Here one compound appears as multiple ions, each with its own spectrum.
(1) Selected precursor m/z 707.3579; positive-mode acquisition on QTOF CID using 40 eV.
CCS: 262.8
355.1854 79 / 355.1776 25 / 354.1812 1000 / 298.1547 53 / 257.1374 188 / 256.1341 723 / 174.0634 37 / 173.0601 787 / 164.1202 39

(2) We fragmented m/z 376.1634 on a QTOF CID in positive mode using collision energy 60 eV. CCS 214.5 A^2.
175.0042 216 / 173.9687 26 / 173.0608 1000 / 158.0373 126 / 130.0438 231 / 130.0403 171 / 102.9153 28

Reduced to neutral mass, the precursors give 353.1753 from 707.3579 as [2M+H]+, 353.1742 from 376.1634 as [M+Na]+.
1. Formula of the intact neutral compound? C20H23N3O3
2. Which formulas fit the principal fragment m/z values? from the [M+Na]+ precursor, 175.0042 C10H2NNaO+; 173.0608 C11H9O2+; 130.0403 C7H4N3+
3. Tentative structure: o1nc(C2CCCCN2C(=O)c2coc3ccc(CC)cc23)nc1CC
